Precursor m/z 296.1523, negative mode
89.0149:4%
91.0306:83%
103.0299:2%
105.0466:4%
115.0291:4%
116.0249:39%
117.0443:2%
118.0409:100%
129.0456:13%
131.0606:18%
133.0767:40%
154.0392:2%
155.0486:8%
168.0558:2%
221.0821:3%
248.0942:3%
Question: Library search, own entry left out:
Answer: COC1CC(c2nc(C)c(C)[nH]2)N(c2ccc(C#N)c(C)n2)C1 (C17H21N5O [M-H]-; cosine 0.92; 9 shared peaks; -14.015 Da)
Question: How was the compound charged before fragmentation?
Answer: [M-H]-
Question: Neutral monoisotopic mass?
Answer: 297.1590
Question: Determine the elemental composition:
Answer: C16H19N5O
Question: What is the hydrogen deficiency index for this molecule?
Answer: 10
Question: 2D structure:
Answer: COC1CC(c2nc(C)c(C)[nH]2)N(c2ccc(C#N)cn2)C1
Question: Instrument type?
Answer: Bruker timsTOF Pro 2
Question: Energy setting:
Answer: 60 eV
Question: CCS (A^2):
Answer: 175.4
